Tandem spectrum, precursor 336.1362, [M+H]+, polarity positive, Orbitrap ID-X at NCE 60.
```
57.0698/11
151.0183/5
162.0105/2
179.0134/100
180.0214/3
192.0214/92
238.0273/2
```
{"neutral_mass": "335.1288", "formula": "C18H22ClNO3", "class": "Benzenoids > Benzene and substituted derivatives > Phenoxyacetic acid derivatives", "smiles": "CCCCCC(C)OC(=O)COc1ccc(Cl)c2cccnc12", "name": "Cloquintocet-mexyl"}
